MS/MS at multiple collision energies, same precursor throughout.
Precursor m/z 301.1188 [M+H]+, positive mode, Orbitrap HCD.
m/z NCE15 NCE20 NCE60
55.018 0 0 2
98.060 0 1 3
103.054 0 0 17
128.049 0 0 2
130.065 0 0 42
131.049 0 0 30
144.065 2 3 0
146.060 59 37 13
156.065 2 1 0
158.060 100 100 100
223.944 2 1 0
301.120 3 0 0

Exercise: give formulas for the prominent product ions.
158.060 C10H8NO+; 146.060 C9H8NO+; 130.065 C9H8N+
Molecular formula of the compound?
C16H16N2O4
Annotation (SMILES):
C1(C(=O)O)CCC1C(=O)NCc1c[nH]c(=O)c2ccccc12
